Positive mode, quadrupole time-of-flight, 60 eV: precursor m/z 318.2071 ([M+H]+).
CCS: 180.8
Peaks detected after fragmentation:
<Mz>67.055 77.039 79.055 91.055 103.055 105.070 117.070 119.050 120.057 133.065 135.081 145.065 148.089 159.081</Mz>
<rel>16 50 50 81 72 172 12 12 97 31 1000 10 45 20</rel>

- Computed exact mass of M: 317.1991
- Parent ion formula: C19H28NO3+
- What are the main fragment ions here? 148.089 C10H12O+, 135.081 C9H11O+, 120.057 C8H8O+, 105.070 C8H9+, 103.055 C8H7+, 91.055 C7H7+, 79.055 C6H7+, 77.039 C6H5+
- Deduce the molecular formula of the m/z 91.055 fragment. C7H7+
- Precursor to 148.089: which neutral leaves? C9H16NO2
- Marker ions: 77.039 = phenyl
- Molecular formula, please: C19H27NO3
- Hydrogen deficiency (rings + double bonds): 7
- Substructure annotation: amide, methoxy, benzene ring
- SMILES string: COc1cc(C2(C(=O)NC3CCOCC3)CCCC2)ccc1C
